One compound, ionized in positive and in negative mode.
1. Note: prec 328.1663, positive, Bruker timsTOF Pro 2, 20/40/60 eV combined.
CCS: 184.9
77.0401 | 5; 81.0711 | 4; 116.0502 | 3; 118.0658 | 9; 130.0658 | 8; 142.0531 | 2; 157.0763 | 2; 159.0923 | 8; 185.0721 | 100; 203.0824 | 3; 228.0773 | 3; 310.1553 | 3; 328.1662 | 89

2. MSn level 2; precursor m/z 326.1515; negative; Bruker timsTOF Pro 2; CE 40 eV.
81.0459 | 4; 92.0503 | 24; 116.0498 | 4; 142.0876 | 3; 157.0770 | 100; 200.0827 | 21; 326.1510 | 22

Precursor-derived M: 327.1590 from 328.1663 as [M+H]+; 327.1588 from 326.1515 as [M-H]-.
1. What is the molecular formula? C18H21N3O3
2. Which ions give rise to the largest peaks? from the [M-H]- precursor, 200.0827 C11H10N3O-; 157.0770 C10H9N2-; 92.0503 C6H6N-; 81.0459 C4H5N2-
3. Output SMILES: Cc1c(C(=O)NC2CCCCC2C(=O)O)cnn1-c1ccccc1
4. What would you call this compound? rac-(1R,2S)-2-(5-methyl-1-phenyl-1H-pyrazole-4-amido)cyclohexane-1-carboxylic acid
